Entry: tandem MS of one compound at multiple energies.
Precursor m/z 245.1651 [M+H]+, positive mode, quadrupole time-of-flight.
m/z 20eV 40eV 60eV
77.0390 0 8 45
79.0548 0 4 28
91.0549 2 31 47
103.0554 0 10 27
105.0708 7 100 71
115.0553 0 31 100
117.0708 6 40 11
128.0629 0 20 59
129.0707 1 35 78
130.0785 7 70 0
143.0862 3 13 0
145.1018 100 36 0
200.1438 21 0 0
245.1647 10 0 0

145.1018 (C11H13+) dominates at low energy and 115.0553 (C9H7+) at high energy.
Question: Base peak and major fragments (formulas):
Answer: 200.1438 C14H18N+, 145.1018 C11H13+, 143.0862 C11H11+, 130.0785 C10H10+, 129.0707 C10H9+, 128.0629 C10H8+, 117.0708 C9H9+, 115.0553 C9H7+
Question: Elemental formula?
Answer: C15H20N2O
Question: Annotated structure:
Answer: Cc1ccccc1C1CC(NC2(C(N)=O)CC2)C1
